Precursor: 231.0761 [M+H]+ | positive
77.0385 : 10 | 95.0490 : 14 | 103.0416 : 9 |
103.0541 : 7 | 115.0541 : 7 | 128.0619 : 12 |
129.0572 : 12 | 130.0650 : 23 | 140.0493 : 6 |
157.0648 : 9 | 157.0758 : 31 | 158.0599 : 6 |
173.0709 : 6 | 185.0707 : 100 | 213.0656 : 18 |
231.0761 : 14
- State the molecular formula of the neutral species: C12H10N2O3
- Annotated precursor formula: C12H11N2O3+
- Interpreted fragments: 213.0656 C12H9N2O2+, 185.0707 C11H9N2O+, 173.0709 C10H9N2O+, 157.0758 C10H9N2+, 77.0385 C6H5+
- Which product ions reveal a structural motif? 77.0385 = phenyl
- Structure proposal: O=C(O)Cn1nc(-c2ccccc2)ccc1=O
- Instrument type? Orbitrap ID-X, MSn scans merged into one pseudo-MS2
- Which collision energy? stepped or merged NCE 15/20/30/40/60
